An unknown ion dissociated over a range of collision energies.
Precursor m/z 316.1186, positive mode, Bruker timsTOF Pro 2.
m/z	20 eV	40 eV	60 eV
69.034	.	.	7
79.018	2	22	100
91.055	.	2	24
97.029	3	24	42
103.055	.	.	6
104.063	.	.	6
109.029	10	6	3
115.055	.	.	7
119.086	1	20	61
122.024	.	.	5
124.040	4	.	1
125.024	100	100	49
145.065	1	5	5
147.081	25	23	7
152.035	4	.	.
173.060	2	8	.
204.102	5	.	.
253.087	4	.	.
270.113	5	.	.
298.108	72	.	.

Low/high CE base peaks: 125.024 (C6H5O3+) / 79.018 (C5H3O+).
Adduct: [M+H]+
Formula: C17H17NO5
Smiles: Cc1cc2c(cc1C)OC(C(=O)NCc1ccc(C(=O)O)o1)C2
